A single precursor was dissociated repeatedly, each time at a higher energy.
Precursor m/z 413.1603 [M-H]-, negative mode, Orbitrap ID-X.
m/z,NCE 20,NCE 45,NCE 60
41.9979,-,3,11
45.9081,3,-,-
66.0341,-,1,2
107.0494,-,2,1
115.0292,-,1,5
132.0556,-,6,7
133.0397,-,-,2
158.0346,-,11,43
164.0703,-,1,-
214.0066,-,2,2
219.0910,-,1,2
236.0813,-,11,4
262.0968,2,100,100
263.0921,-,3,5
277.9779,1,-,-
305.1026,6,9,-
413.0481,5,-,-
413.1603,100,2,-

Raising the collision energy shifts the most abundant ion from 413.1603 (C24H21N4O3-) to 262.0968 (C16H12N3O-).
{"fragments": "262.0968 C16H12N3O-, 236.0813 C14H10N3O-, 158.0346 C8H4N3O-, 41.9979 CNO-", "formula": "C24H22N4O3", "smiles": "CC(NC(=O)OCc1ccccc1)c1ccc(C(=O)Nc2ccnc3[nH]ccc23)cc1"}
